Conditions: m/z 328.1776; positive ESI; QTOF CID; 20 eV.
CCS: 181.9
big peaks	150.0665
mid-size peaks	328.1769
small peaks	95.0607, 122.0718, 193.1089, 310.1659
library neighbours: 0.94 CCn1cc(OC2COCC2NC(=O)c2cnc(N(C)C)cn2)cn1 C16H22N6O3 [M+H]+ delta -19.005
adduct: [M+H]+
neutral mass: 327.1695
formula: C17H21N5O2
smiles: CN(C)c1cnc(C(=O)N2CCN(c3cccc(O)c3)CC2)cn1
